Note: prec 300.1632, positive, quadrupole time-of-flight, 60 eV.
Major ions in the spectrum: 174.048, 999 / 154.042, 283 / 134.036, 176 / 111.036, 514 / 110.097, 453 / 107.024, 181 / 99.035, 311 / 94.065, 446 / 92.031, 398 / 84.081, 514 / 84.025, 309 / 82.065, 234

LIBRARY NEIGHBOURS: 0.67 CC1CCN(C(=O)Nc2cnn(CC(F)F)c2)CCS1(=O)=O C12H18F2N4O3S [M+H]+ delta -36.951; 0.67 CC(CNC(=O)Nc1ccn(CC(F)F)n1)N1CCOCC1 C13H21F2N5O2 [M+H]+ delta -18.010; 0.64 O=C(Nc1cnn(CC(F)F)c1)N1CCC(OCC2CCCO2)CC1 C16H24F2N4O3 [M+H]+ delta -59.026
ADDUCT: [M+H]+
FORMULA: C13H19F2N5O
FRAGMENTS: 174.048 C6H6F2N3O+, 154.042 C6H5FN3O+, 110.097 C7H12N+, 94.065 C6H8N+, 84.081 C5H10N+
NAME: 3-[1-(2,2-difluoroethyl)-1H-pyrazol-4-yl]-1-[(1-methyl-1,2,3,6-tetrahydropyridin-4-yl)methyl]urea
SMILES: CN1CC=C(CNC(=O)Nc2cnn(CC(F)F)c2)CC1
